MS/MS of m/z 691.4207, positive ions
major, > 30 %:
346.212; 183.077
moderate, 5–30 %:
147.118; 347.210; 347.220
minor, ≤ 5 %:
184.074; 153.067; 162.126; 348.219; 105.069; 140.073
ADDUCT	[2M+H]+
FORMULA	C19H27N3O3
PRECURSOR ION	C38H55N6O6+
FRAGMENTS	346.212 C19H28N3O3+; 183.077 C8H11N2O3+; 147.118 C11H15+
SMILES	COCCn1cc(CNCc2ccc(C(C)(C)C)cc2)c(=O)[nH]c1=O
INSTRUMENT	Bruker timsTOF Pro 2
COLLISION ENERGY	20/40/60 eV combined
CCS	263.5
